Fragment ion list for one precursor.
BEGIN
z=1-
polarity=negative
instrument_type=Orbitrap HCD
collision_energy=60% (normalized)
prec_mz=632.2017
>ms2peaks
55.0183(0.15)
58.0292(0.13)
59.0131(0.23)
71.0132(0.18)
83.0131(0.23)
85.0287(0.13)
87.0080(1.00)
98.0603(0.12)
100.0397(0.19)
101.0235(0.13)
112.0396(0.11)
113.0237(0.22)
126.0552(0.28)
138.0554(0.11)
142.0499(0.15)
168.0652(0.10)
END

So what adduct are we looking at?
[M-H]-
What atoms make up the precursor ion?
C23H38NO19-
Formula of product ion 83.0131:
C4H3O2-
Characteristic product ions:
113.0237 = hexuronic-acid or hexose ring fragment; 59.0131 = acetate or sugar cross-ring ion
What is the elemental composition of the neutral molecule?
C23H39NO19
Degree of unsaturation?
5
Give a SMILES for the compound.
CC(=O)NC1C(O)CC(OC2C(O)C(CO)OC(OC(C(O)CO)C(O)C(O)C=O)C2O)(C(=O)O)OC1C(O)C(O)CO
What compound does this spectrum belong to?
3'-Sialyllactose
